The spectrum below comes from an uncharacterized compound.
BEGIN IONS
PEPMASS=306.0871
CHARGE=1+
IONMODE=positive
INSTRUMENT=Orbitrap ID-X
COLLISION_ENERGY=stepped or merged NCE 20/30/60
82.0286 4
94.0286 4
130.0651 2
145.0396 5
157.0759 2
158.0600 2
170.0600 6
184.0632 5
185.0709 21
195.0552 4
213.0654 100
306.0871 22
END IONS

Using [M+H]+, the arithmetic 306.0871 - 1.0073 gives 305.0798 Da for M.
Filtering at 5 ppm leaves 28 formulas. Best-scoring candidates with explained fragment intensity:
C17H11N3O3 -0.7 ppm, 100%
C12H12ClN7O +2.1 ppm, 100%
C10H8FN9O2 +4.3 ppm, 100%
Tie-break: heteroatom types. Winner C17H11N3O3 (-0.7 ppm, RDBE 14); runner-up C12H12ClN7O needs more element kinds.
Candidate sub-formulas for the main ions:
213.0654 C12H9N2O2+, loss of C5H3NO
195.0552 C12H7N2O+, loss of C5H5NO2
185.0709 C11H9N2O+, loss of C6H3NO2
184.0632 C11H8N2O+, loss of C6H4NO2
145.0396 C8H5N2O+, loss of C9H7NO2
94.0286 C5H4NO+, loss of C12H8N2O2
Structural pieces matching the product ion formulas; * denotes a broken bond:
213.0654 *n1c(-c2ccco2)nc2ccccc2c1=O
145.0396 *c1nc2ccccc2c(=O)n1*
94.0286 *N=Cc1ccco1
Answer: 2-(2-furyl)-3-[(2-furylmethylene)amino]-4(3H)-quinazolinone; C17H11N3O3; O=c1c2ccccc2nc(-c2ccco2)n1N=Cc1ccco1
A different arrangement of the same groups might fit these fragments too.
